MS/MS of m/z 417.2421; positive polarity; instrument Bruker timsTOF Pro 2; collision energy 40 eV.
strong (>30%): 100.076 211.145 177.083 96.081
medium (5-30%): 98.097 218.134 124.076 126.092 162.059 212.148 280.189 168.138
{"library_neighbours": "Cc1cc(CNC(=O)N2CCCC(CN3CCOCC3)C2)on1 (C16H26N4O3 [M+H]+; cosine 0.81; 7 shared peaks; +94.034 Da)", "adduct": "[M+H]+", "formula": "C21H29FN6O2", "fragments": "218.134 C14H17FN+, 211.145 C11H19N2O2+, 100.076 C5H10NO+, 98.097 C6H12N+, 96.081 C6H10N+", "smiles": "Cc1nnnn1C(Cc1ccc(F)cc1)C(=O)N1CCC(CN2CCOCC2)CC1"}
